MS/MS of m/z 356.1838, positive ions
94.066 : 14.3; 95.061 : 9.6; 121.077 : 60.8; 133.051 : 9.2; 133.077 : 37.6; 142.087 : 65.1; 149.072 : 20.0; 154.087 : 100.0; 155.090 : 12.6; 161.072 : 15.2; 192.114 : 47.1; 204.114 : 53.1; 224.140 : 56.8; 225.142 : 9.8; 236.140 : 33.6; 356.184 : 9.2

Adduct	[M+H]+
Formula	C17H21N7O2
Smiles	COCCN1C(=O)CC(CNc2nccnc2C#N)C1c1cnn(C)c1
Instrument	Bruker timsTOF Pro 2
Collision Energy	stepped 20/40/60 eV
Ccs	182.8
